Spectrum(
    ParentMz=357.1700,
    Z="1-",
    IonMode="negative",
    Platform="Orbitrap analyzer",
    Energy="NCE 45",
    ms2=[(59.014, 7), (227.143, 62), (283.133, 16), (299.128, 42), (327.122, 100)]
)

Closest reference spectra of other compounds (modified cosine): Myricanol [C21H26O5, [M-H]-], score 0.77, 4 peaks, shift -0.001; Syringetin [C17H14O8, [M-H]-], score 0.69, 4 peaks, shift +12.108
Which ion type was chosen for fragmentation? [M-H]-
Write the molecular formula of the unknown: C21H26O5
Precursor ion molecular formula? C21H25O5-
functional_groups: phenol, alcohol, methoxy, benzene ring
What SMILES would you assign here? COc1c2cc(c(O)c1OC)-c1cc(ccc1O)CCC(O)CCCC2
